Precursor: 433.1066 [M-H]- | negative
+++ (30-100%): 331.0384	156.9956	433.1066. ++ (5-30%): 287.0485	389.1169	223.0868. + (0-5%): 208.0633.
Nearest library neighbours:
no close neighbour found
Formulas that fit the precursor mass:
C12H26N4O9S2 (-0.6 ppm), C12H23F5N2O7S (-1.7 ppm), C10H24Cl2N10O3S (+1.9 ppm), C20H22N2O7S (-2.1 ppm), C16H30Cl2FN2O2PS (+2.8 ppm); 140 CHNOPSFCl formulas within 5 ppm
Which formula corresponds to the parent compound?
C20H22N2O7S
Canonical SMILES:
c1(S(=O)(=O)Nc2ccccc2C(=O)NCC(=O)O)ccc(OC(=O)C(C)(C)C)cc1
Proposed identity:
Sivelestat
Instrument:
Orbitrap ID-X
Energy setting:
NCE 20%
